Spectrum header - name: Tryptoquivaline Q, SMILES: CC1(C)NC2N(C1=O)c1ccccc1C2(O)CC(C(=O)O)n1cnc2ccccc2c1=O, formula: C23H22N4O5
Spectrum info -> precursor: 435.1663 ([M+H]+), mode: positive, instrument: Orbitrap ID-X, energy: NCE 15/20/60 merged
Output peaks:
strong (>30%): 271.1083 183.0920
medium (5-30%): 417.1566 185.0713 243.1132 197.1076 182.0970 147.0555 225.1027
weak (<5%): 435.1670 199.1232 332.1036
